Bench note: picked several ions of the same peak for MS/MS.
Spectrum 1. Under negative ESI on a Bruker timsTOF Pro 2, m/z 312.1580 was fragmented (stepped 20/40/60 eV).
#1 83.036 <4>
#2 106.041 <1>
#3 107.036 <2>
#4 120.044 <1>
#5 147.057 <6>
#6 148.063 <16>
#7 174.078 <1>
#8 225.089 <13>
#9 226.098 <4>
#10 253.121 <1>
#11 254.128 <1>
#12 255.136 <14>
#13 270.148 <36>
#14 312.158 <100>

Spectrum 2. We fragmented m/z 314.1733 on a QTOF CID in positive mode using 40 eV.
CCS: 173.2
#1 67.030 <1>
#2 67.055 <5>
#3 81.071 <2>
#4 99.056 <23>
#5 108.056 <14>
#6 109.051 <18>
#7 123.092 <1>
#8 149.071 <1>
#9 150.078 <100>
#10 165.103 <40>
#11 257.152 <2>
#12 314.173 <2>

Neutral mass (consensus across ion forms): 313.1653 from 312.1580 as [M-H]-, 313.1660 from 314.1733 as [M+H]+
formula: C15H19N7O
fragments: from the [M-H]- precursor, 270.148 C13H16N7-, 148.063 C6H6N5-, 147.057 C8H7N2O-
smiles: Cc1cc(NC2CCC(Cc3nnc(C)o3)C2)n2ncnc2n1
